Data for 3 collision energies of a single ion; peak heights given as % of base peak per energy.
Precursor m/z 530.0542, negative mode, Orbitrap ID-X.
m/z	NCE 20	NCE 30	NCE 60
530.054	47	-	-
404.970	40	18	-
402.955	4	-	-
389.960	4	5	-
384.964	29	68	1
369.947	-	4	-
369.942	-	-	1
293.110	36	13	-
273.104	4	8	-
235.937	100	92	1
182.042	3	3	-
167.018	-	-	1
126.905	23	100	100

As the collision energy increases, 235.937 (C6H4FIN-) gives way to 126.905 (I-) as the dominant ion.
{"adduct": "[M-H]-", "fragments": "235.937 C6H4FIN-, 126.905 I-", "formula": "C21H21F3IN3O2", "class": "Benzoic acids and derivatives", "smiles": "O=C(c1ccc(F)c(F)c1Nc1ccc(I)cc1F)N1CC(O)(C2CCCCN2)C1", "name": "Cobimetinib"}
